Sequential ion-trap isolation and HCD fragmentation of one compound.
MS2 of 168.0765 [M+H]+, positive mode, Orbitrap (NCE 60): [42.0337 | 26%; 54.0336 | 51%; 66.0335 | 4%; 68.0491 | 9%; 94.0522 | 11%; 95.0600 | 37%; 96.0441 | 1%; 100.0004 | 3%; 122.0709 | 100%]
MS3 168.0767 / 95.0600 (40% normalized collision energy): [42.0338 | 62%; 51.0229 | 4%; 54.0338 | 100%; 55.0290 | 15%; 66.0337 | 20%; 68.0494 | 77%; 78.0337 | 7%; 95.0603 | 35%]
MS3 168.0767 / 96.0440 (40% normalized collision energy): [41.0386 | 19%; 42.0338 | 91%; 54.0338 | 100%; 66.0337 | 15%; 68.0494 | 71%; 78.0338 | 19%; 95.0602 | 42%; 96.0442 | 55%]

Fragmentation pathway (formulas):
C7H10N3O2+, minus C2H3NO2 gives C5H7N2+
formula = C7H9N3O2
smiles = Cc1cc(NCC(=O)O)ncn1
